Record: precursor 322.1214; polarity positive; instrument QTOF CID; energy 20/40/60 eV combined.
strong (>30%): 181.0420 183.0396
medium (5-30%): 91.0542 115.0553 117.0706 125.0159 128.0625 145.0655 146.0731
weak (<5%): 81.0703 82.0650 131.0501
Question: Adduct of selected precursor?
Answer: [M+H-H2O]+
Question: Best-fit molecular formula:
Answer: C17H22ClNO4
Question: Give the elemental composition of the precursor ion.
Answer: C17H21ClNO3+
Question: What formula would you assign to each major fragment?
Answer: 181.0420 C10H10ClO+, 145.0655 C10H9O+, 131.0501 C9H7O+, 128.0625 C10H8+, 125.0159 C7H6Cl+, 117.0706 C9H9+, 115.0553 C9H7+, 91.0542 C7H7+
Question: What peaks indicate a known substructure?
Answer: 125.0159 = chlorobenzyl; 91.0542 = benzyl/tropylium
Question: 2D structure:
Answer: C1COCCC1(O)CC(=O)NC(C)c1cc(Cl)cc2c1OCC2
